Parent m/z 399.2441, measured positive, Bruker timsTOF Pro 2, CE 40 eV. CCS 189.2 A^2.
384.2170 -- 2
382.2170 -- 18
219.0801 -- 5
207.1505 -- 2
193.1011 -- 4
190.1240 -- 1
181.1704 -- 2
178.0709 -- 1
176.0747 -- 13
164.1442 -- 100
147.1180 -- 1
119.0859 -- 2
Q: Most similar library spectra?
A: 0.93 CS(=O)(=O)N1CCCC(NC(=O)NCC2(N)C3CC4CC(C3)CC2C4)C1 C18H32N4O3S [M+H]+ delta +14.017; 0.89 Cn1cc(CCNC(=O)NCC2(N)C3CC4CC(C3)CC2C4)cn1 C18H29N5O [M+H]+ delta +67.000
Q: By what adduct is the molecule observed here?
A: [M+H]+
Q: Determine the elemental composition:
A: C19H34N4O3S
Q: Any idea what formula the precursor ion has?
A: C19H35N4O3S+
Q: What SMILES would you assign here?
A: CS(=O)(=O)N1CCC(CNC(=O)NCC2(N)C3CC4CC(C3)CC2C4)CC1
Q: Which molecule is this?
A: 1-[(2-aminoadamantan-2-yl)methyl]-3-[(1-methanesulfonylpiperidin-4-yl)methyl]urea
